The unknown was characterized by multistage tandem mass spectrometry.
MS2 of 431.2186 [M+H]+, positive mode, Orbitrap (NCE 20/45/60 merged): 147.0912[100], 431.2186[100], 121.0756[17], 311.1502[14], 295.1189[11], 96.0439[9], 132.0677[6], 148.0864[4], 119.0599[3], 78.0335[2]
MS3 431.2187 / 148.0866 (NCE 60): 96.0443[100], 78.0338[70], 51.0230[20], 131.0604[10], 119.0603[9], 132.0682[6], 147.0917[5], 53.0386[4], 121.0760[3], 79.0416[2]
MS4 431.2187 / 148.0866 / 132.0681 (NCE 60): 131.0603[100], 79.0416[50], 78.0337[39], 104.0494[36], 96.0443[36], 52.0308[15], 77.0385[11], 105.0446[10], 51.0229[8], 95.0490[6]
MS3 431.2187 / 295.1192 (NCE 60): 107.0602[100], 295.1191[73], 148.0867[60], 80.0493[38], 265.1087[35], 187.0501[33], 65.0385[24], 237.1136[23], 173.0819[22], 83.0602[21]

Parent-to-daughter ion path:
C24H27N6O2+, minus C16H17N3O2 gives C8H10N3+, minus H2N gives C8H8N2+
C24H27N6O2+, minus C8H12N2 gives C16H15N4O2+
{"formula": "C24H26N6O2", "smiles": "COc1ccc(-c2cc3nc(C)cc(N4CCN(c5ccccn5)CC4)n3n2)cc1OC"}
